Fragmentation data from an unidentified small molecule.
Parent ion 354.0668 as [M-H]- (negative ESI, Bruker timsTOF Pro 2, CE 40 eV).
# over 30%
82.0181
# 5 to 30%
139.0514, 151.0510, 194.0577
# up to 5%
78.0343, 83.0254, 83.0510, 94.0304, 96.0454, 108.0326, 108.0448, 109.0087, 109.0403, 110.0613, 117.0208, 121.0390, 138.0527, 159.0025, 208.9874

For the [M-H]- case the neutral comes to 354.0668 + 1.0073 = 355.0741 Da.
Of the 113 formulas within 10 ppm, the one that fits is C15H15ClFN3O4 (+1.6 ppm, RDBE 9).
Here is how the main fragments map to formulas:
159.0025 C7H5ClFO-, loss of C8H9N3O3
151.0510 C7H7N2O2-, loss of C8H7ClFNO2
139.0514 C6H7N2O2-, loss of C9H7ClFNO2
96.0454 C5H6NO-, loss of C10H8ClFN2O3
Q: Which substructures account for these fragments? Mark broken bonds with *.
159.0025 *c1cc(OC)cc(Cl)c1F
151.0510 *C1COCC1Oc1cn[nH]c1
139.0514 *COCC(*)Oc1cn[nH]c1
Assigned: 3-chloro-2-fluoro-5-methoxy-N-[(3S,4S)-4-(1H-pyrazol-4-yloxy)oxolan-3-yl]benzamide / C15H15ClFN3O4 / COc1cc(Cl)c(F)c(C(=O)NC2COCC2Oc2cn[nH]c2)c1
